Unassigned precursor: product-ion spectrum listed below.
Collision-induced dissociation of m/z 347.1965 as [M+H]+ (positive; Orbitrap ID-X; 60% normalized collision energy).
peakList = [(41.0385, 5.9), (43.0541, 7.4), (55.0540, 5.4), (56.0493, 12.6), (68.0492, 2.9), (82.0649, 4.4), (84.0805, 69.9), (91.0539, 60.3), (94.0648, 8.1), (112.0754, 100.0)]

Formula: C19H26N2O4
Smiles: OC(=O)CN(Cc1ccccc1)C(=O)C1CCN(C(=O)C(C)C)CC1
